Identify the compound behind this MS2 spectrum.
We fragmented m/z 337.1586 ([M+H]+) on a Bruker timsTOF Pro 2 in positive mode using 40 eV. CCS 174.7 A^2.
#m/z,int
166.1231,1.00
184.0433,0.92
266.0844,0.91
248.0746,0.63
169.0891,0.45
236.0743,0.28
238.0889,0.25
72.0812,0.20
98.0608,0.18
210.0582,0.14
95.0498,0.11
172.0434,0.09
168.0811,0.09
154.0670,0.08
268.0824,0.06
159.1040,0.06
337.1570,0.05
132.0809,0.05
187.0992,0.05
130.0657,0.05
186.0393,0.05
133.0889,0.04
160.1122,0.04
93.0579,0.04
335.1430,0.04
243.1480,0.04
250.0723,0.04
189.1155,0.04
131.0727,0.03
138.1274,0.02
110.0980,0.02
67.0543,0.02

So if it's [M+H]+, the molecule itself is 337.1586 - 1.0073 = 336.1513 Da.
Mass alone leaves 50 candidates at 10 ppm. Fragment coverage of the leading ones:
C17H24N2O3S +1.7 ppm, 98%
C18H17FN6 +4.3 ppm, 93%
C11H25N6O2PS +4.7 ppm, 95%
C14H22F2N2O5 +4.9 ppm, 85%
C10H21FN8O2S +6.3 ppm, 98%
Candidate C17H24N2O3S preferred (+1.7 ppm, RDBE 7); candidates such as C10H21FN8O2S achieve the same coverage only with more heteroatom kinds.
Assigned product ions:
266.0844 C13H16NO3S+, loss of pyrrolidine (C4H9N)
248.0746 C13H14NO2S+, loss of C4H11NO
236.0743 C12H14NO2S+, loss of C5H11NO
184.0433 C8H10NO2S+, loss of C9H15NO
166.1231 C10H16NO+, loss of C7H9NO2S
Interpreted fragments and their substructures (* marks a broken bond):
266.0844 *C(=O)C1CCN(c2ccccc2S(C)(=O)=O)CC1
236.0743 *C1CCN(c2ccccc2S(C)(=O)=O)CC1
166.1231 *CCC(CC*)C(=O)N1CCCC1
Final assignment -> 1-(2-methanesulfonylphenyl)-4-(pyrrolidine-1-carbonyl)piperidine, C17H24N2O3S, CS(=O)(=O)c1ccccc1N1CCC(C(=O)N2CCCC2)CC1
